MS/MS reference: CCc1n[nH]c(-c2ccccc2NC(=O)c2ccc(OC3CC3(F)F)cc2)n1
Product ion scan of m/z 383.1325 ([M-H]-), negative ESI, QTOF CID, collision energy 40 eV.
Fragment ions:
**above 30% of base peak** 333.1367 [C19H17N4O2-],186.0912 [C12H12NO-]
**5-30%** 289.1112,213.0788,260.0839,315.1266,262.0993
**below 5%** 306.1135,286.0869,261.0937,305.1063 [C17H13N4O2-],271.0984 [C17H11N4-],287.0992
CCS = 196.2
